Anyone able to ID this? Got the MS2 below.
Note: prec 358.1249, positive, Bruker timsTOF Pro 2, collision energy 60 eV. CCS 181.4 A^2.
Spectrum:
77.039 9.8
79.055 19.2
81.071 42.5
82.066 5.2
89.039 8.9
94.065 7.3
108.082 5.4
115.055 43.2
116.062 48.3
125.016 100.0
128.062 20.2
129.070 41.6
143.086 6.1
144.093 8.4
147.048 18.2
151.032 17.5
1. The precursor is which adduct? [M+H]+
2. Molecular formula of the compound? C17H24ClNO3S
3. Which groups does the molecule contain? alcohol; tertiary amine; benzene ring; piperidine; aryl chloride
4. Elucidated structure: O=S1(=O)CCC(O)(CN2CCCCC2c2cccc(Cl)c2)CC1
